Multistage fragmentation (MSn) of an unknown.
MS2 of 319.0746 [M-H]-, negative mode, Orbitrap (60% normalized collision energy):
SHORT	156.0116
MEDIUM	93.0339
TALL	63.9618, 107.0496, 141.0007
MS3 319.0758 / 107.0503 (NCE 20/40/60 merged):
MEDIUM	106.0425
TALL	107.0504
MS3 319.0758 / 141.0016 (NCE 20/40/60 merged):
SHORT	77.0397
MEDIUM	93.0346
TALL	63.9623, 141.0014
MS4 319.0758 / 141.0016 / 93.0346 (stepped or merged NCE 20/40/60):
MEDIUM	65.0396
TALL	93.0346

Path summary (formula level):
C15H15N2O4S-, minus C8H8N2O3S gives C7H7O-
C15H15N2O4S-, minus C9H10N2O2 gives C6H5O2S-, minus OS gives C6H5O-
What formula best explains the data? C15H16N2O4S
Proposed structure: Cc1ccccc1OCC(=O)NNS(=O)(=O)c1ccccc1
